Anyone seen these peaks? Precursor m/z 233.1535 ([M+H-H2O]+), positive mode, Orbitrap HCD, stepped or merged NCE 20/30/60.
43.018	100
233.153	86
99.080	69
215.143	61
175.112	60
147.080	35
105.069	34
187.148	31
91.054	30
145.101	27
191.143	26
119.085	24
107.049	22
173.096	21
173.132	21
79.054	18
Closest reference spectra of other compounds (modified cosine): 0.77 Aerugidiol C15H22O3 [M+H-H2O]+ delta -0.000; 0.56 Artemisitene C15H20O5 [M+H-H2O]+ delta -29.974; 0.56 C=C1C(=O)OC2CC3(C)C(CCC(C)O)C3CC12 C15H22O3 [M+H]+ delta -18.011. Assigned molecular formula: C15H22O3. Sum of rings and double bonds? 5. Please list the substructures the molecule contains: ketone, alcohol. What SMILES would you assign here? CC1=CC(=O)C(=C(C)C)CC2(O)C1CCC2(C)O. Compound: Procurcumadiol. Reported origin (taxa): Curcuma phaeocaulis, Curcuma longa.
